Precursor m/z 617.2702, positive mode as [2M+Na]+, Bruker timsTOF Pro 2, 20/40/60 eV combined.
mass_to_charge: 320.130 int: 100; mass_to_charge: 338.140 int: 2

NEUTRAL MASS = 297.1399
FORMULA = C15H23NO3S
PRECURSOR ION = C30H46N2NaO6S2+
